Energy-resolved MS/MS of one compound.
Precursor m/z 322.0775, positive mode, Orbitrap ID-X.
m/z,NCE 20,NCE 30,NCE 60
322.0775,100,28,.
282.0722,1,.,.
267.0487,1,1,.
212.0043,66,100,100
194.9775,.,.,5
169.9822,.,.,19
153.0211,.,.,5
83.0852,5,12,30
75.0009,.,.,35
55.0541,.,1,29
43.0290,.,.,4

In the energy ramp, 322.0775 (C15H17ClN3OS+) starts as the base peak and 212.0043 (C8H7ClN3S+) ends as it.
{"adduct": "[M+H]+", "fragments": "212.0043 C8H7ClN3S+, 83.0852 C6H11+, 55.0541 C4H7+", "formula": "C15H16ClN3OS", "smiles": "O=C(Nc1nnc(-c2ccccc2Cl)s1)C1CCCCC1"}
